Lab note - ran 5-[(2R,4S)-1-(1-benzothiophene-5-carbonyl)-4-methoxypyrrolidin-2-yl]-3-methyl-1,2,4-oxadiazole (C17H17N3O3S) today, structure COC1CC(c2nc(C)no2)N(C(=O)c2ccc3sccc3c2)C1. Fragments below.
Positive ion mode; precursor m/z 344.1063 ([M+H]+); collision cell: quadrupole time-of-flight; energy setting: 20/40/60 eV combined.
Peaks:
(89.0393;5) | (133.0117;43) <C8H5S+> | (161.0069;100) <C9H5OS+> | (344.1074;3) <C17H18N3O3S+>
CCS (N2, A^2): 179.1
